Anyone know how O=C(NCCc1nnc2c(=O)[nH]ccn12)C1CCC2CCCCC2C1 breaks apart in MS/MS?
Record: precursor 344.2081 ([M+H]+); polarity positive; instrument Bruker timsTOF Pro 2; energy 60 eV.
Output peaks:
Peak m/z;INTENSITY %;label
79.055;14;C6H7+
81.070;60;C6H9+
82.040;44;
95.086;53;C7H11+
111.043;79;
151.062;79;C6H7N4O+
163.062;100;C7H7N4O+
180.090;16;C7H10N5O+
